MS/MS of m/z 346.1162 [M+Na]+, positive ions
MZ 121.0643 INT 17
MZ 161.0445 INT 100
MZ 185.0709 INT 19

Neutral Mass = 323.1270
Formula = C18H17N3O3
Fragments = 185.0709 C11H9N2O+; 161.0445 C7H8NNaO2+
Smiles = Cc1cc(=O)c(OCC(=O)Nc2cccc3cccnc23)cn1C
Instrument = Orbitrap ID-X
Collision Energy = NCE 60
